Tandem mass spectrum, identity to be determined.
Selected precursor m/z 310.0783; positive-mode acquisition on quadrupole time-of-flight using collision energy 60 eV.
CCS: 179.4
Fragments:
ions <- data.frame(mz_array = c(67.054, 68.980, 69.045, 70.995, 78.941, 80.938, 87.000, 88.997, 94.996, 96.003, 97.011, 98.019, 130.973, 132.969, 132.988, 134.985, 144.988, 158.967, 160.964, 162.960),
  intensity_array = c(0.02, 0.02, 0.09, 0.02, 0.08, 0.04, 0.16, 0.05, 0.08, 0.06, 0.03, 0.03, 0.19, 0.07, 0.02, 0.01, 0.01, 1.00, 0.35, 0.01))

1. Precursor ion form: [M+H]+
2. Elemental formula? C14H16ClN3OS
3. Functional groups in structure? amide, thiophene, imidazole, aryl chloride
4. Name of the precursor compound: 3-chloro-N-{3-[(1H-imidazol-1-yl)methyl]cyclobutyl}-4-methylthiophene-2-carboxamide
5. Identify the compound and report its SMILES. C(=O)(NC1CC(Cn2ccnc2)C1)c1scc(C)c1Cl
